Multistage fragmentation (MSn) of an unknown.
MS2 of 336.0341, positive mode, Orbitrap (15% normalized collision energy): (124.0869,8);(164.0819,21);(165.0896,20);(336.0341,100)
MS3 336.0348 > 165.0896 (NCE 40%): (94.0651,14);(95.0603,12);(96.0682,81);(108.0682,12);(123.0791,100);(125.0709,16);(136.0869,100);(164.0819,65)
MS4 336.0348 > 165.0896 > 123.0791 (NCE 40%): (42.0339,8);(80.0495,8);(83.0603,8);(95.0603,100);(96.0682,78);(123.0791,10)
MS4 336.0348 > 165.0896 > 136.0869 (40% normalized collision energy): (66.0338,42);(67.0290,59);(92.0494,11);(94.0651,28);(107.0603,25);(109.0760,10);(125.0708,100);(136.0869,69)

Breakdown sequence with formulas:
C14H15BrN3O2+ -(C6H4BrO)-> C8H11N3O+ -(C2H2O)-> C6H9N3+
C14H15BrN3O2+ -(C6H4BrO)-> C8H11N3O+ -(CHO)-> C7H10N3+
ADDUCT	[M+H]+
FORMULA	C14H14BrN3O2
SMILES	Cc1cc(C)nc(NC(=O)COc2ccc(Br)cc2)n1
